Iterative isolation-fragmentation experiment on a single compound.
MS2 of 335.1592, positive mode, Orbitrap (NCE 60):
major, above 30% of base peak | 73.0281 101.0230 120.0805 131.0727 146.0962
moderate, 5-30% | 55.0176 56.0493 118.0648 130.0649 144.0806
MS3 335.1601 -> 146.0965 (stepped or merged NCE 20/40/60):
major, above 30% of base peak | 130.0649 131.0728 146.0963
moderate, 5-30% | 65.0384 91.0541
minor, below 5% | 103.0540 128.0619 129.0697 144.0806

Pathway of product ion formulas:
C17H23N2O5+ -(C7H11NO5)-> C10H12N+
ADDUCT	[M+H]+
FORMULA	C17H22N2O5
SMILES	CCOC(=O)CCC(=O)NCC1CN(c2ccc(C)cc2)C(=O)O1
